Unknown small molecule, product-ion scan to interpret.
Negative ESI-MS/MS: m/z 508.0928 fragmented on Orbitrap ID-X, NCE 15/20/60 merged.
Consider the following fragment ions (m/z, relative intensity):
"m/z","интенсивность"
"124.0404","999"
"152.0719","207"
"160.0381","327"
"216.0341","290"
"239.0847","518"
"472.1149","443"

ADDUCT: [M+Cl]-
PRECURSOR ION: C20H22ClF3N3O5S-
FRAGMENTS: 472.1149 C20H21F3N3O5S-; 160.0381 C7H5F3N-; 124.0404 C6H6NO2-
NEUTRAL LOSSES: ClH (hydrogen chloride) to 472.1149
FORMULA: C20H22F3N3O5S
GROUPS: ester, amide, sulfonamide, benzene ring, pyrrolidine, trifluoromethyl
SMILES: CCOC(=O)c1cc(S(=O)(=O)N2CCCC2C(=O)Nc2cccc(C(F)(F)F)c2)cn1C
NAME: ETHYL 1-METHYL-4-[(2-{[3-(TRIFLUOROMETHYL)PHENYL]CARBAMOYL}PYRROLIDIN-1-YL)SULFONYL]-1H-PYRROLE-2-CARBOXYLATE
